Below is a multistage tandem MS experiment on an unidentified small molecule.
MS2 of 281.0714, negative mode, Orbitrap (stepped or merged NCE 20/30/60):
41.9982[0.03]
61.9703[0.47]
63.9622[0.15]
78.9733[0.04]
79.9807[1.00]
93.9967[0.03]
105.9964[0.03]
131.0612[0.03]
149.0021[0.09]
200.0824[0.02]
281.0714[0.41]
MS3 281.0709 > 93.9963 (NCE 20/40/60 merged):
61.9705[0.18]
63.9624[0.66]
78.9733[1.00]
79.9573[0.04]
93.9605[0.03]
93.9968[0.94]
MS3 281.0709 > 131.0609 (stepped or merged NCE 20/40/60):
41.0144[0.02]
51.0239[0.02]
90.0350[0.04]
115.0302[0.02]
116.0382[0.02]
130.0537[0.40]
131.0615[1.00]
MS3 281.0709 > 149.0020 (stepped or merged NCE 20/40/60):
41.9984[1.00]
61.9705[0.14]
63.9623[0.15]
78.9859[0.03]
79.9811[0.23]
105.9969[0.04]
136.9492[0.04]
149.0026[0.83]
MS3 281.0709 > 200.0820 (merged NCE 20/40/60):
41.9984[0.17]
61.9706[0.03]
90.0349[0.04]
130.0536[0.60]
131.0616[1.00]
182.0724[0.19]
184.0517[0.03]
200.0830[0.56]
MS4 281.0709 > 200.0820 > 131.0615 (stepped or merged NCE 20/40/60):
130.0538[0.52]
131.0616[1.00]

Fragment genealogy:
C11H13N4O3S- -(C10H9N3O)-> CH4NO2S-
C11H13N4O3S- -(C3H6N2O3S)-> C8H7N2-
C11H13N4O3S- -(C8H8N2)-> C3H5N2O3S-
C11H13N4O3S- -(H3NO2S)-> C11H10N3O- -(C3H3NO)-> C8H7N2-
ADDUCT	[M-H]-
FORMULA	C11H14N4O3S
SMILES	Cc1c(C(=O)NCCS(N)(=O)=O)ccc2cncn12
